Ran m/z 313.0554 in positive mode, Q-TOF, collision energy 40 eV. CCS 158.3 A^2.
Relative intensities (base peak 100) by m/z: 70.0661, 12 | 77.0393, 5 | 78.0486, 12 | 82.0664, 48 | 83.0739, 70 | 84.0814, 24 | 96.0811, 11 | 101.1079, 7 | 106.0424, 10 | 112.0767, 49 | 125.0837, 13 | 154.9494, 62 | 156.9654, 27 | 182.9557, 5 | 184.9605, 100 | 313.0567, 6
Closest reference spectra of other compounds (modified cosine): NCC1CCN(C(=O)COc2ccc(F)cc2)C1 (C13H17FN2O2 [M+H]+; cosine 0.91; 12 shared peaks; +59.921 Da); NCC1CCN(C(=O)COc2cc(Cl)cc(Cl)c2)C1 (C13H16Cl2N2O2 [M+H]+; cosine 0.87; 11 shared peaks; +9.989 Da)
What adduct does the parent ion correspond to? [M+H]+
So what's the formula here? C13H17BrN2O2
Identify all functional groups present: amide; primary amine; benzene ring; pyrrolidine; aryl bromide
Proposed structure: NCC1CCN(C(=O)COc2cccc(Br)c2)C1
